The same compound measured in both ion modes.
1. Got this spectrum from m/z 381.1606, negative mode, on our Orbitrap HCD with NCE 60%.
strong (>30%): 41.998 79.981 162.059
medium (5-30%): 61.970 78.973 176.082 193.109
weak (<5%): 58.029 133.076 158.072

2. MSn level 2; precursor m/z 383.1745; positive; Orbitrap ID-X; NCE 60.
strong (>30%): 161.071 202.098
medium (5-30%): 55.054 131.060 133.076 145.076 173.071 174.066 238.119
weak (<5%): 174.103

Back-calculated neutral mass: 382.1679 from 381.1606 as [M-H]-; 382.1672 from 383.1745 as [M+H]+.
- From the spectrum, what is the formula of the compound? C17H26N4O4S
- Which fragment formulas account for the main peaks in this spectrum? from the [M+H]+ precursor, 202.098 C11H12N3O+, 173.071 C10H9N2O+, 161.071 C9H9N2O+, 145.076 C9H9N2+, 55.054 C4H7+
- Elucidated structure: CC(=O)NCC1CCn2ncc(C(=O)NS(=O)(=O)C3CCCCC3)c2C1
